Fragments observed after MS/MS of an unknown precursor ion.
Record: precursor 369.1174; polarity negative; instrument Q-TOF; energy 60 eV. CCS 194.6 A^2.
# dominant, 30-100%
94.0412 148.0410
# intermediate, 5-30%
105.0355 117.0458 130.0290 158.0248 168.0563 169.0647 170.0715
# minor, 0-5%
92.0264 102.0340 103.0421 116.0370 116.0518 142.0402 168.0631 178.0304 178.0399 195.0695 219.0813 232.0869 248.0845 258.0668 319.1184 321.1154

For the [M-H]- case the neutral comes to 369.1174 + 1.0073 = 370.1247 Da.
Accurate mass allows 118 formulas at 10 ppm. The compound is C19H16F2N4O2 (+1.5 ppm, 13 rings plus double bonds).
Assign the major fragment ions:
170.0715 C10H8N3-, loss of C9H7F2NO2
168.0563 C10H6N3-, loss of C9H9F2NO2
158.0248 C9H4NO2-, loss of C10H11F2N3
148.0410 C8H6NO2-, loss of C11H9F2N3
130.0290 C8H4NO-, loss of C11H11F2N3O
117.0458 C7H5N2-, loss of C12H10F2N2O2
94.0412 C4H4N3-, loss of C15H11F2NO2
Proposed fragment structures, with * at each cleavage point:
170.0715 *c1cccc(Nc2ncccn2)c1
168.0563 *c1cccc(Nc2ncccn2)c1
148.0410 *Oc1cc(NC(*)=O)ccc1C
130.0290 *C(=O)Nc1ccc(C)c(*)c1
Confirmed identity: N-[3-(difluoromethoxy)-4-methylphenyl]-3-[(pyrimidin-2-yl)amino]benzamide, C19H16F2N4O2, Cc1ccc(NC(=O)c2cccc(Nc3ncccn3)c2)cc1OC(F)F
